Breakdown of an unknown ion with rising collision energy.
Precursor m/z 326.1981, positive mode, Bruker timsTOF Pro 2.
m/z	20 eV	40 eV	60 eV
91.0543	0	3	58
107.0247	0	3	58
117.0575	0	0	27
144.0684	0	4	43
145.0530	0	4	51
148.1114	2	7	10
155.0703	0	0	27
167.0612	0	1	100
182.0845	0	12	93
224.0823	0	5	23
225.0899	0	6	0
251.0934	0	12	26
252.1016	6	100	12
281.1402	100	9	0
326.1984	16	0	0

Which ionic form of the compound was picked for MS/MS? [M+H]+. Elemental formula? C18H23N5O. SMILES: CCN(Cc1ccc(CN(C)C)cc1)c1ncnc2onc(C)c12. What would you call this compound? N-({4-[(dimethylamino)methyl]phenyl}methyl)-N-ethyl-3-methyl-[1,2]oxazolo[5,4-d]pyrimidin-4-amine.
